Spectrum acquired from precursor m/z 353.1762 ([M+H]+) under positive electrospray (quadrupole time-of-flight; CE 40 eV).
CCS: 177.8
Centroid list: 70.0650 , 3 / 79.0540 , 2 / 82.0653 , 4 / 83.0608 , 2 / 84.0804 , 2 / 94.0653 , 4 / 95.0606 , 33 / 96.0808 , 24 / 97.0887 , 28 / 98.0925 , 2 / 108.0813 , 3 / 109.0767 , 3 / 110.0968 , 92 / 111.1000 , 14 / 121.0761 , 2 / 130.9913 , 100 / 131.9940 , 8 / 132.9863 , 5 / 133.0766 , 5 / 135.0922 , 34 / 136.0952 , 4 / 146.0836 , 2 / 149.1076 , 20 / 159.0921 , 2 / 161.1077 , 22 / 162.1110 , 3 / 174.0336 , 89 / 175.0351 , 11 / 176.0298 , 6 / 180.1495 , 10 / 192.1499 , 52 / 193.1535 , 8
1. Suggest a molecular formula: C15H24N6O2S
2. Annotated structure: CN1CCCC(CN(C)S(=O)(=O)c2c[nH]cn2)C1c1ccnn1C
3. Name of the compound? N-methyl-N-{[(2R,3S)-1-methyl-2-(1-methyl-1H-pyrazol-5-yl)piperidin-3-yl]methyl}-1H-imidazole-4-sulfonamide
